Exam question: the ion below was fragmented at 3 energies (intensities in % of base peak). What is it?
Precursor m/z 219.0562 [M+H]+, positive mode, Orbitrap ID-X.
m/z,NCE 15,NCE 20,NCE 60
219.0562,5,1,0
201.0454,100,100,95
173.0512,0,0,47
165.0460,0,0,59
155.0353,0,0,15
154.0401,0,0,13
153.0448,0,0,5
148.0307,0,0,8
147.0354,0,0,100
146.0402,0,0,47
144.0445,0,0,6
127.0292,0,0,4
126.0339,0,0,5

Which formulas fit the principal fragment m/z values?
201.0454 C11H6FN2O+, 173.0512 C10H6FN2+
Give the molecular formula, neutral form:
C11H7FN2O2
Write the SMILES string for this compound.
O=C(O)c1c(F)cccc1-c1ncccn1
